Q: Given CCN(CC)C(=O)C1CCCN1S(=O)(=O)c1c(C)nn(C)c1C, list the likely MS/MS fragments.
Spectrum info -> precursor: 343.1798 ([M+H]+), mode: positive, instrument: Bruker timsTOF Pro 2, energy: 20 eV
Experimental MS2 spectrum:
{"peak_list": [[173.039, 40], [175.036, 2], [233.096, 21, "C9H17N2O3S+"], [242.097, 100, "C10H16N3O2S+"], [244.093, 6], [343.181, 31, "C15H27N4O3S+"]]}
